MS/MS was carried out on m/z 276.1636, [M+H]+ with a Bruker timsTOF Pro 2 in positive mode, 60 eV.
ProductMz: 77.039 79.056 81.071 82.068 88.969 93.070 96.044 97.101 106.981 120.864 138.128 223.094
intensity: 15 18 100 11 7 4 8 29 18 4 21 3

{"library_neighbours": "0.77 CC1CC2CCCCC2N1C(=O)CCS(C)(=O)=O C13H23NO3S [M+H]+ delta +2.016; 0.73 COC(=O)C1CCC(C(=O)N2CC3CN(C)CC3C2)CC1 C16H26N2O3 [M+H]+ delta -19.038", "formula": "C13H25NO3S", "fragments": "138.128 C9H16N+; 106.981 C2H3O3S+; 97.101 C7H13+; 81.071 C6H9+; 77.039 C6H5+", "groups": "amide; sulfone", "smiles": "CC(C)CS(=O)(=O)CC(=O)NC1CCC(C)CC1"}
